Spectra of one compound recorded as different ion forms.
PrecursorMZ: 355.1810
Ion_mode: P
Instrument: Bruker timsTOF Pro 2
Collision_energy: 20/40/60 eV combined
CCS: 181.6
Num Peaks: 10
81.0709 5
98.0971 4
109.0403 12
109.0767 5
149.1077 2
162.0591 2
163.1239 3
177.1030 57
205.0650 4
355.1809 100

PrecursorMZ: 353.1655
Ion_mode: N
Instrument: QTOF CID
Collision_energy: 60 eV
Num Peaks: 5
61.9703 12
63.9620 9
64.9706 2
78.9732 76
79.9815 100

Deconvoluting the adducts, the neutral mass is 354.1737 from 355.1810 as [M+H]+; 354.1728 from 353.1655 as [M-H]-.
formula	C16H26N4O3S
fragments	from the [M+H]+ precursor, 177.1030 C10H13N2O+; 109.0767 C6H9N2+; 109.0403 C5H5N2O+; 98.0971 C6H12N+; 81.0709 C6H9+
smiles	Cn1nc(C2CCCC2)cc1C(=O)N1CCCC(CS(N)(=O)=O)C1
